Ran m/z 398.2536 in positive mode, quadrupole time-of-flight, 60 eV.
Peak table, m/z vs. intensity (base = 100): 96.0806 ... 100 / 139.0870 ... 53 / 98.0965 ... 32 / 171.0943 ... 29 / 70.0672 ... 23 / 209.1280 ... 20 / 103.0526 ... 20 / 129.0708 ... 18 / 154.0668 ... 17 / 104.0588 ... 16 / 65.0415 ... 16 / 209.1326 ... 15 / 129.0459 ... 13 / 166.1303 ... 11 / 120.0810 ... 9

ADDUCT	[M+H]+
FORMULA	C22H31N5O2
RDBE	10
SMILES	c1ccc(CNC(=O)NC2CCN(CC3CCOC3)CC2)cc1Cn1cccn1
